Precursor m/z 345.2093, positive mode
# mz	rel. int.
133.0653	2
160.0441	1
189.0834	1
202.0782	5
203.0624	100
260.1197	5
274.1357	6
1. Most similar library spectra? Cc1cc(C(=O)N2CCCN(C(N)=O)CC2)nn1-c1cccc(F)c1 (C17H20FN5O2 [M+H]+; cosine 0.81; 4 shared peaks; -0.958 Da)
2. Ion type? [M+H]+
3. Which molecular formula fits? C19H25FN4O
4. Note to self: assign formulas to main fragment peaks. 274.1357 C15H17FN3O+, 260.1197 C14H15FN3O+, 203.0624 C11H8FN2O+, 202.0782 C11H9FN3+
5. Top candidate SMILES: CCC1CN(C)CCCN1C(=O)c1cc(C)n(-c2cccc(F)c2)n1
6. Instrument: Bruker timsTOF Pro 2
7. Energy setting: 40 eV
8. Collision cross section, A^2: 180.6
